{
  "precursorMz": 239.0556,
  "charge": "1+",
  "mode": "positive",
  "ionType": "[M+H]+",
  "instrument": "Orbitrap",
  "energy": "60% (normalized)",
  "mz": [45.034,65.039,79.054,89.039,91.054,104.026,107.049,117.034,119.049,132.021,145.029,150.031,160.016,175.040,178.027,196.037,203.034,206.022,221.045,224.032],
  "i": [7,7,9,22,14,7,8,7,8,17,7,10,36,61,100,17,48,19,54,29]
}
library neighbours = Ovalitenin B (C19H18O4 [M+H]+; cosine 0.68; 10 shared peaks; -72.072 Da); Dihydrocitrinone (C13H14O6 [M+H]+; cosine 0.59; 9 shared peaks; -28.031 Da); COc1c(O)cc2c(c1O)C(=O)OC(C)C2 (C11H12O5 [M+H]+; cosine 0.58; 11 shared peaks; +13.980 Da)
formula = C11H10O6
class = Benzoic acids and derivatives
smiles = c1(C(=O)O)c(OC)cc2c(c1O)C(=O)OCC2
